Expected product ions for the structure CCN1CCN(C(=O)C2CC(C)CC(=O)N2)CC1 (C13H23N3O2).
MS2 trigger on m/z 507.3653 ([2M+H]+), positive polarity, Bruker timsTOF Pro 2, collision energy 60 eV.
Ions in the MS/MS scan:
112.0761 100 C6H10NO+
115.1234 91 C6H15N2+
254.1877 35 C13H24N3O2+
69.0332 8 C4H5O+
209.1279 5 C11H17N2O2+
100.0766 5 C5H10NO+
113.1067 4 C6H13N2+
138.0912 3 C8H12NO+
211.1447 3 C11H19N2O2+
183.1143 3 C9H15N2O2+
72.0797 2 C4H10N+
